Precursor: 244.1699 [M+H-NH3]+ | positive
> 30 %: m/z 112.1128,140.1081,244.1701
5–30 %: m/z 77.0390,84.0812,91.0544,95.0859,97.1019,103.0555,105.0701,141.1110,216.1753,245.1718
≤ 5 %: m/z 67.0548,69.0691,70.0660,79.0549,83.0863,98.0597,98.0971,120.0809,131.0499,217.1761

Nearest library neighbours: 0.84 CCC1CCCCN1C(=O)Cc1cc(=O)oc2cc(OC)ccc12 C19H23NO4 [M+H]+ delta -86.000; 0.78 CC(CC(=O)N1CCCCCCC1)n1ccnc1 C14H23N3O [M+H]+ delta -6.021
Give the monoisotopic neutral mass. 260.1889
Formulas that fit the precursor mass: C16H24N2O (+1.2 ppm), C14H29O2P (-5.2 ppm), C15H29ClO (-5.8 ppm); 5 CHNOPSFCl formulas within 10 ppm
What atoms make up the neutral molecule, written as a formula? C16H24N2O
Assign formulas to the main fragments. 216.1753 C15H22N+; 140.1081 C8H14NO+; 112.1128 C7H14N+; 105.0701 C8H9+; 103.0555 C8H7+; 97.1019 C7H13+; 91.0544 C7H7+; 77.0390 C6H5+
Neutral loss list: CO (carbon monoxide) to 216.1753
Rings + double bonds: 6
Enter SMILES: NCC(C(=O)N1CCCCCCC1)c1ccccc1
Which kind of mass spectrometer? Bruker timsTOF Pro 2
CE: stepped 20/40/60 eV
Collision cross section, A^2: 154.0
